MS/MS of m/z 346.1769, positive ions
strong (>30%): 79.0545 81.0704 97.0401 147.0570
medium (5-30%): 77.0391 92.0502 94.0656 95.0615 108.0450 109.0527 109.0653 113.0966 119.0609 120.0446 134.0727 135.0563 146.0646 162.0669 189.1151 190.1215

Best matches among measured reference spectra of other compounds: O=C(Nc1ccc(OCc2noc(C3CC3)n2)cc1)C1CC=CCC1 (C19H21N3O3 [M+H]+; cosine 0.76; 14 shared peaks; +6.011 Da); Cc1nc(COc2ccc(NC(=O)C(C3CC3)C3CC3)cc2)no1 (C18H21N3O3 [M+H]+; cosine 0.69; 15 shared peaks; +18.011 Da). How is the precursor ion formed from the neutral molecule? [M+H]+. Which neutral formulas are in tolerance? C13H26F3N3O2S (-0.5 ppm), C18H23N3O4 (+2.2 ppm), C11H20FN9O3 (+6.7 ppm), C18H26ClF2NO (+7.3 ppm); 47 CHNOPSFCl formulas within 10 ppm. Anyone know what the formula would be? C18H23N3O4. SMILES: COC1(C(=O)Nc2ccc(OCc3noc(C)n3)cc2)CCCCC1. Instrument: Bruker timsTOF Pro 2. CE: 60 eV. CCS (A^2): 191.3.
